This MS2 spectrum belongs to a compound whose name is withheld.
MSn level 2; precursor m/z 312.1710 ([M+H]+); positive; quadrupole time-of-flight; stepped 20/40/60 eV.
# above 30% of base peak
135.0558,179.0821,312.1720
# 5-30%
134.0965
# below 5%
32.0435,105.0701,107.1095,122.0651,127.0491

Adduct [M+H]+ -> M = 312.1710 - 1.0073 = 311.1637 Da
Searched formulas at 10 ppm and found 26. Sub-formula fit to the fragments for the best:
C18H21N3O2 +1.1 ppm, 97%
C13H22ClN7 +3.9 ppm, 98%
C11H18FN9O +6.1 ppm, 98%
Tie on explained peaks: C18H21N3O2 vs C13H22ClN7. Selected C18H21N3O2 at +1.1 ppm, RDBE 10.
So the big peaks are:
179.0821 C9H11N2O2+, loss of C9H11N
135.0558 C7H7N2O+, loss of C11H15NO
134.0965 C9H12N+, loss of C9H10N2O2
These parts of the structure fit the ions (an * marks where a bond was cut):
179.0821 *C(=O)c1n[nH]c2c1CC(C)OC2C
134.0965 *N1CCc2ccccc2C1
Compound: CC1Cc2c(C(=O)N3CCc4ccccc4C3)n[nH]c2C(C)O1; Formula: C18H21N3O2
